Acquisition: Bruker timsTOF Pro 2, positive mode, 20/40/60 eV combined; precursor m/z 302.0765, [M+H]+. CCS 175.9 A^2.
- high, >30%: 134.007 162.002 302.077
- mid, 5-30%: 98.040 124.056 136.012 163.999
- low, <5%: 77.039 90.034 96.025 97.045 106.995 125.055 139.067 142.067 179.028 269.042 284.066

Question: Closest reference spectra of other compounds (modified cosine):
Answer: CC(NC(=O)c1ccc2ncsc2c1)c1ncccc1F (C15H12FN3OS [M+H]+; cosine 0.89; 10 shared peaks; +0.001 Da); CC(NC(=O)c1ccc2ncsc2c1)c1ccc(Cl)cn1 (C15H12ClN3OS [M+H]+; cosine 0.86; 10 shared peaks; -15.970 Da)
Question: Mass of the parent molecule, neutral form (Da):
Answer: 301.0685
Question: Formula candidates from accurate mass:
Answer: C9H20ClN3O2S2 (+2.2 ppm), C15H12FN3OS (+2.4 ppm), C14H14ClF2NO2 (+3.7 ppm), C12H16FN3OS2 (-8.8 ppm), C15H9F2N3O2 (+9.8 ppm); 48 CHNOPSFCl formulas within 10 ppm
Question: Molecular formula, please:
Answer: C15H12FN3OS
Question: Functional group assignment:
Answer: amide, benzene ring, pyridine, thiazole, aryl fluoride
Question: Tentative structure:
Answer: CC(NC(=O)c1ccc2ncsc2c1)c1cncc(F)c1
